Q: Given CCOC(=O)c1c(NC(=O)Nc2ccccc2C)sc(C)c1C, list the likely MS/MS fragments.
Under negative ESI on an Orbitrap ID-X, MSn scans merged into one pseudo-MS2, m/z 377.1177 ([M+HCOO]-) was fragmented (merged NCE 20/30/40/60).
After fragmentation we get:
strong (>30%): 152.017 [C7H6NOS-] 198.059 [C9H12NO2S-]
medium (5-30%): 124.023 [C6H6NS-]
weak (<5%): 118.030 [C7H4NO-] 125.007 [C6H5OS-] 331.111 [C17H19N2O3S-]
